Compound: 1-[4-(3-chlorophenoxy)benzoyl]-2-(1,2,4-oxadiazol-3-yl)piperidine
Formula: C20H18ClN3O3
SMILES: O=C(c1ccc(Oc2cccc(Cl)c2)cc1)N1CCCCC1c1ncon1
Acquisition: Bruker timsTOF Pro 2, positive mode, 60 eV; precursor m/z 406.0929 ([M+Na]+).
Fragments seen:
strong (>30%): 168.0574 231.0214
medium (5-30%): 139.0545 140.0648 175.0297
weak (<5%): 149.0170 170.1019 175.0385
Ion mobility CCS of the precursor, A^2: 208.3
